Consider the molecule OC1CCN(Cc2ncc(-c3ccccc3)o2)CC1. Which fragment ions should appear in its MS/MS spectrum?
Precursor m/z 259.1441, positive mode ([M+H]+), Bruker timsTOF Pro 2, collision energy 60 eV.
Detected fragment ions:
114.092 ... 308 [C6H12NO+]
105.034 ... 355
103.055 ... 999
102.047 ... 25
96.081 ... 38 [C6H10N+]
84.082 ... 21 [C5H10N+]
77.040 ... 513 [C6H5+]
71.050 ... 25 [C4H7O+]
CCS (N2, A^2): 164.5
